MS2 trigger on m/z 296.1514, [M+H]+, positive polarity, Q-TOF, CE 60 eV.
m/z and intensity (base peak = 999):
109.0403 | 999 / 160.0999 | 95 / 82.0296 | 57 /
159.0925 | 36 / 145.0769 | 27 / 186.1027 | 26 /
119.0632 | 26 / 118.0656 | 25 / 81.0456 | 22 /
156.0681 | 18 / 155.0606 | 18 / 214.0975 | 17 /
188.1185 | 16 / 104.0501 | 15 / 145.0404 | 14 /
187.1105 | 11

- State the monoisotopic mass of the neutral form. 295.1433
- Ion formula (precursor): C16H18N5O+
- Which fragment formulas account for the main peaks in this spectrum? 159.0925 C10H11N2+, 109.0403 C5H5N2O+
- How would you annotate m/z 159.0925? C10H11N2+
- Neutral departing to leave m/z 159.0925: C6H7N3O
- Elemental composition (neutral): C16H17N5O
- In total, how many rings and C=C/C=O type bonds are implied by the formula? 11
- Functional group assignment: amide; benzene ring; imidazole; pyrazole
- Connectivity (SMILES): Cc1nc(-c2cccc(NC(=O)c3cnn(C)c3)c2)[nH]c1C
